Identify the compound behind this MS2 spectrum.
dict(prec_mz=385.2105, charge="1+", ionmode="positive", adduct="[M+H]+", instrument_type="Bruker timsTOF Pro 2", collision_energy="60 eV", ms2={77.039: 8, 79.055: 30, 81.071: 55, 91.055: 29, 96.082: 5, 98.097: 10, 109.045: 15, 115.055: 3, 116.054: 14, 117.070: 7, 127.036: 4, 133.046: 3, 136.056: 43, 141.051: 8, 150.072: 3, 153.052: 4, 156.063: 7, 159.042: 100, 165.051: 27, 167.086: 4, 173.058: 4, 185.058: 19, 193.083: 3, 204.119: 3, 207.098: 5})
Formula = C20H27F3N2O2
Groups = alcohol; urea; benzene ring; trifluoromethyl
Smiles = O=C(NCC1(c2cccc(C(F)(F)F)c2)CCCC1)NC1CCC(O)CC1
